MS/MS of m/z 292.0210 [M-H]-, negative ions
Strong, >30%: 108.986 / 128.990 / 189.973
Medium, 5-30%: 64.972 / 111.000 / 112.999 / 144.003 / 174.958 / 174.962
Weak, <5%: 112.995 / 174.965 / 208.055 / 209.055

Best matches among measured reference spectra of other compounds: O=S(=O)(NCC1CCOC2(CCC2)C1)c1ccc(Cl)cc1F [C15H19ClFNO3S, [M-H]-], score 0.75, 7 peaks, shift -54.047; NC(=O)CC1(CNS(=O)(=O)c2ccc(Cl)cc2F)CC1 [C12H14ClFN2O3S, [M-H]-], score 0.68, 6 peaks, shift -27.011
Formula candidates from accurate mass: C11H13ClFNO3S (-2.0 ppm), C7H11F3NO6P (+2.3 ppm), C10H2F3N7O (+3.4 ppm), C6H11Cl2F2N5O2 (+8.5 ppm); 62 CHNOPSFCl formulas within 10 ppm
What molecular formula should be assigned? C11H13ClFNO3S
2D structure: O=S(=O)(NCC1CCCO1)c1ccc(Cl)cc1F
Instrument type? Bruker timsTOF Pro 2
CE: 40 eV
CCS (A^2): 161.4
